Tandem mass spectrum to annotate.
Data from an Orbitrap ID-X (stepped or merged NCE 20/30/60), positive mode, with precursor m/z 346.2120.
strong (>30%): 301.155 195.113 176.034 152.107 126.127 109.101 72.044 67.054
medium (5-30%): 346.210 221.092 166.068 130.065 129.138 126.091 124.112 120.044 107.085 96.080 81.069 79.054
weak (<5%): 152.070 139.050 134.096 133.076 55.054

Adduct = [M+H]+
Formula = C19H27N3O3
Smiles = COc1ccc(C(=O)N(C)C)cc1NC(=O)N1CCCC1C1CCC1
